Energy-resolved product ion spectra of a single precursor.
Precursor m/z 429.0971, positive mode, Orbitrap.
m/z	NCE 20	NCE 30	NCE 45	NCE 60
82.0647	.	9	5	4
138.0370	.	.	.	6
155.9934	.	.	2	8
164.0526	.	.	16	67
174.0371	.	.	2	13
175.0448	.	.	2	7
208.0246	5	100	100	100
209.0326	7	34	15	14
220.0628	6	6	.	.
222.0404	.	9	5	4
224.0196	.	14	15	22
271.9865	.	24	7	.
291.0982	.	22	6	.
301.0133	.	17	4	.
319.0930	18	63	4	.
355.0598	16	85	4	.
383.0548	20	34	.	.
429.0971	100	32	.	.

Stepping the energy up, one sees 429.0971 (C18H25N2O4S3+) lose its lead to 208.0246 (C10H10NS2+).
Determine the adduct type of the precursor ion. [M+H]+
Label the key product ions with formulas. 383.0548 C16H19N2O3S3+; 355.0598 C15H19N2O2S3+; 301.0133 C11H13N2O2S3+; 271.9865 C10H10NO2S3+; 224.0196 C10H10NOS2+; 209.0326 C10H11NS2+; 208.0246 C10H10NS2+
Chemical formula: C18H24N2O4S3
Assign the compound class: Piperidinecarboxylic acids and derivatives
Exam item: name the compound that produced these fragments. ETHYL 1-{[5-(4,5-DIMETHYL-1,3-THIAZOL-2-YL)-2-METHYLTHIOPHEN-3-YL]SULFONYL}PIPERIDINE-3-CARBOXYLATE
Structure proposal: CCOC(=O)C1CCCN(S(=O)(=O)c2cc(-c3nc(C)c(C)s3)sc2C)C1
